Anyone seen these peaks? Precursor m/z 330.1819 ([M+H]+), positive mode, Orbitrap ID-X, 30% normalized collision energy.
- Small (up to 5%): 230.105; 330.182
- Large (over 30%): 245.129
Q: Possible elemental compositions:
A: C18H23N3O3 (+2.1 ppm), C10H27N5O5S (+4.1 ppm), C12H25F2N3O5 (-4.9 ppm); 17 CHNOPSFCl formulas within 5 ppm
Q: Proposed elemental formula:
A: C18H23N3O3
Q: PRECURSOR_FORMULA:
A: C18H24N3O3+
Q: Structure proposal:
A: COc1cc(OC)c2nc(C)c3c(c2c1)CN(C(=O)NC(C)C)C3
